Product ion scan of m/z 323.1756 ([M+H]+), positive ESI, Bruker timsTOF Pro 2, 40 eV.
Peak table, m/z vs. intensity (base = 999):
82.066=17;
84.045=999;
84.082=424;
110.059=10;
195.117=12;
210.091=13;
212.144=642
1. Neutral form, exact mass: 322.1681
2. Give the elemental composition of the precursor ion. C20H23N2O2+
3. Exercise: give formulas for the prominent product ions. 212.144 C15H18N+, 84.082 C5H10N+, 84.045 C4H6NO+
4. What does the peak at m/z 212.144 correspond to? C15H18N+
5. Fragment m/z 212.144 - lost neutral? C5H5NO2
6. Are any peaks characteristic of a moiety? 84.082 = tetrahydropyridinium (piperidine type)
7. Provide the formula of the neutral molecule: C20H22N2O2
8. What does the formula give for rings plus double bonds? 11
9. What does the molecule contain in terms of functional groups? amide, lactam, benzene ring, piperidine
10. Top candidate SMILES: O=C1CCC(C(=O)N2CCC(c3cccc4ccccc34)CC2)N1
